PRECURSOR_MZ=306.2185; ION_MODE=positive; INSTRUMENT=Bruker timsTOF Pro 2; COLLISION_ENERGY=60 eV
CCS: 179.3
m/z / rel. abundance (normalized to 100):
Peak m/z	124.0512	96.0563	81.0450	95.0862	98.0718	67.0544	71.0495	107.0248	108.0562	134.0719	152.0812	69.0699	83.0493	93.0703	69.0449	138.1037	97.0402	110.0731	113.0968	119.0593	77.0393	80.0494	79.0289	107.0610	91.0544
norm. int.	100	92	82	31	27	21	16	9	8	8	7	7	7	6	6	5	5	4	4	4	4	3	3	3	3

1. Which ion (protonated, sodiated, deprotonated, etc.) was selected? [M+H]+
2. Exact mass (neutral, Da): 305.2103
3. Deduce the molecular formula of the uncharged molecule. C17H27N3O2
4. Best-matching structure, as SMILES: CCC1OCCCC1C(=O)Nc1cnn(C2CCCC2)c1C
